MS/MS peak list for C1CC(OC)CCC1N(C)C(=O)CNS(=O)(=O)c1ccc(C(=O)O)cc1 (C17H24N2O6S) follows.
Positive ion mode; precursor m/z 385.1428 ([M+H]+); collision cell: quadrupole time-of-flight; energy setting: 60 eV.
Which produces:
77.039/11%[C6H5+]  79.055/70%[C6H7+]  81.070/100%[C6H9+]  93.033/14%[C6H5O+]  121.029/32%[C7H5O2+]  149.036/22%  150.985/3%[C7H3O2S+]  168.995/23%[C7H5O3S+].
CCS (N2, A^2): 198.1
